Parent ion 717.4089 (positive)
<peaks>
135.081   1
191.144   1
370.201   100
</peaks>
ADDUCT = [2M+Na]+
FORMULA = C20H29NO4
GROUPS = carboxylic acid; amide; benzene ring; piperidine
SMILES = C1CC(C(=O)O)CCN1C(=O)C(C)(C)c1ccc(OCC(C)C)cc1
INSTRUMENT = Bruker timsTOF Pro 2
COLLISION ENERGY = 60 eV
CCS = 272.6
